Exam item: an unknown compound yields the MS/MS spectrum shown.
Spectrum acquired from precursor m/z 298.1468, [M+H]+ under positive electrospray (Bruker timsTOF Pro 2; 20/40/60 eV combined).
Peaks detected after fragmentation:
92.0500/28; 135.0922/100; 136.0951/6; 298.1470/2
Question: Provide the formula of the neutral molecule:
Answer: C16H16FN5
Question: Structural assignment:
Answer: CN(C)c1ncccc1CNc1ncnc2c(F)cccc12
